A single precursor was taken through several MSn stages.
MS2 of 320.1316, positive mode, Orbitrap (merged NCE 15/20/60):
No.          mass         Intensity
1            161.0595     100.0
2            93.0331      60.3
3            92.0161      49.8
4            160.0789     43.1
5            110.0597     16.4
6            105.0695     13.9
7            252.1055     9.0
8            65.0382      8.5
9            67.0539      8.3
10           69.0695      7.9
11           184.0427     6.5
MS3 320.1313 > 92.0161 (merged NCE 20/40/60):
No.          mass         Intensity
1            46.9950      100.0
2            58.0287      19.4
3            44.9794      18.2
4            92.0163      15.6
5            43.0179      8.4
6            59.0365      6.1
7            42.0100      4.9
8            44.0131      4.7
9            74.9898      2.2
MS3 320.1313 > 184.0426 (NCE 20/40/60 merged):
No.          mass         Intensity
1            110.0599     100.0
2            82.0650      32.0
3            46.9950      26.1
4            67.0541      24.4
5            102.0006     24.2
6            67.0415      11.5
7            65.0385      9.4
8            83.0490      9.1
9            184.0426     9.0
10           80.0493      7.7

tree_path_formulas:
C17H22NO3S+ -(C15H16O2)-> C2H6NOS+
C17H22NO3S+ -(C9H12O)-> C8H10NO2S+
What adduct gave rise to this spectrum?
[M+H]+
Which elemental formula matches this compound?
C17H21NO3S
Compound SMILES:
O=C(CSC1CCCC1)NCC(c1ccco1)c1ccco1
